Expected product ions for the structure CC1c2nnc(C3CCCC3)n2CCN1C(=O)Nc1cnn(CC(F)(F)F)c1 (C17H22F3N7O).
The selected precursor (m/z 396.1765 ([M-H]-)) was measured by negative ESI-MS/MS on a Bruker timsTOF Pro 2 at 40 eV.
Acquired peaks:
- s above 30% of base peak: 205.146 [C11H17N4-]
- m 5-30%: 162.104 [C9H12N3-], 163.111, 164.044 [C5H5F3N3-], 164.119 [C9H14N3-], 170.017
- w below 5%: 163.013, 190.024 [C6H3F3N3O-]
